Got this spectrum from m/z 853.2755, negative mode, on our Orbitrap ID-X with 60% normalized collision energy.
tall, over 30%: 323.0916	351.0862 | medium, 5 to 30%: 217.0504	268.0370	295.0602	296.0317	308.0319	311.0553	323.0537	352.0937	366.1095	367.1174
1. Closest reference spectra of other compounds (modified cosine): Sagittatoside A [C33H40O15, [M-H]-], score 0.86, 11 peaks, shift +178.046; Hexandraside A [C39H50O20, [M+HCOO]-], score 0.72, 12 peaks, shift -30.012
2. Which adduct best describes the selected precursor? [M+HCOO]-
3. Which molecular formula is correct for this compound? C38H48O19
4. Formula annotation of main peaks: 367.1174 C21H19O6-; 366.1095 C21H18O6-
5. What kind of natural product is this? Shikimates and Phenylpropanoids / Flavonoids / Flavonols
6. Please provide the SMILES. COc1ccc(-c2oc3c(CC=C(C)C)c(OC4OC(CO)C(O)C(O)C4O)cc(O)c3c(=O)c2OC2OC(C)C(O)C(O)C2OC2OCC(O)C(O)C2O)cc1
7. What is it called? Epimedin B
8. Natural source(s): Epimedium sagittatum, Epimedium diphyllum, Vancouveria hexandra, Epimedium brevicornu, among others
